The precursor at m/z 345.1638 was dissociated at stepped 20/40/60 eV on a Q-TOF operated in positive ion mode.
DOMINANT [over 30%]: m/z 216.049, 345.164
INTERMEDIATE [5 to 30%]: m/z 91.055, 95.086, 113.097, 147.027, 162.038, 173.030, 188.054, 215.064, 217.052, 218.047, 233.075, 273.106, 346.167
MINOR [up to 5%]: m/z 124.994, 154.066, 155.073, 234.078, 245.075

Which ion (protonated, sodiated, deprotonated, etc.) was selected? [M+H]+. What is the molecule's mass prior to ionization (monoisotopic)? 344.1558. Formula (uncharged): C19H24N2O2S. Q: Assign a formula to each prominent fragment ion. 233.075 C12H13N2OS+; 216.049 C12H10NOS+; 215.064 C12H11N2S+. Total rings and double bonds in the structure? 9. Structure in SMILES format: CCC(NC(=O)c1csc(CCc2ccccc2)n1)C1CCOC1. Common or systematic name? N-[1-(oxolan-3-yl)propyl]-2-(2-phenylethyl)-1,3-thiazole-4-carboxamide.
